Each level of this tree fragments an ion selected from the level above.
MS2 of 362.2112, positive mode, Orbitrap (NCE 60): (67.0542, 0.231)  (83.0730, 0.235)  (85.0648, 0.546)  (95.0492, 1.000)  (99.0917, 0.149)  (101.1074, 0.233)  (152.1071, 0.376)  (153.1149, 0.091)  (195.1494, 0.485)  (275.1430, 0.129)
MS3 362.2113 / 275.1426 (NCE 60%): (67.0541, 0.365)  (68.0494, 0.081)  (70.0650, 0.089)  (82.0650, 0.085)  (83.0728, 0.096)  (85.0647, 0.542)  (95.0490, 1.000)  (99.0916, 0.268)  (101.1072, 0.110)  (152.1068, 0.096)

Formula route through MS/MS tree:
C16H32N3O4S+, minus C4H9NO gives C12H23N2O3S+
{"adduct": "[M+NH4]+", "formula": "C16H28N2O4S", "smiles": "CC(C)C(=O)N1CCCN(C(=O)C2(S(C)(=O)=O)CCCC2)CC1"}
